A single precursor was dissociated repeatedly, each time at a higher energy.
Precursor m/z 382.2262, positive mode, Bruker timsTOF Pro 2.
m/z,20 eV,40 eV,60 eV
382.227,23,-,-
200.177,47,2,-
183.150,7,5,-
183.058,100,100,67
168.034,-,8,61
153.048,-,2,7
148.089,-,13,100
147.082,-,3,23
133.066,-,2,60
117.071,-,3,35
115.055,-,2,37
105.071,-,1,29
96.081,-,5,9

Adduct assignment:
[M+H]+
Composition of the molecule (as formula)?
C20H32ClN3O2
Molecular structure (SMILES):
CCCNC(=O)CN1CCC(NC(C)c2cc(C)c(OC)c(Cl)c2)CC1
Name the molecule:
2-(4-{[1-(3-chloro-4-methoxy-5-methylphenyl)ethyl]amino}piperidin-1-yl)-N-propylacetamide
